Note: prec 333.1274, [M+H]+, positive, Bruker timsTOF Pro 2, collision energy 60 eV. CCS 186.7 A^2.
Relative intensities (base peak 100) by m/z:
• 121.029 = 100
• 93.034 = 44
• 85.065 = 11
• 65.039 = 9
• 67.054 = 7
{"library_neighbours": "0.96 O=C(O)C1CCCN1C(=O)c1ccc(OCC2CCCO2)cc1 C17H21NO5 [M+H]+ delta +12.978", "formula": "C17H20N2O3S", "fragments": "121.029 C7H5O2+, 93.034 C6H5O+, 85.065 C5H9O+", "smiles": "O=C(NCCc1cscn1)c1ccc(OCC2CCCO2)cc1", "name": "4-[(oxolan-2-yl)methoxy]-N-[2-(1,3-thiazol-4-yl)ethyl]benzamide"}
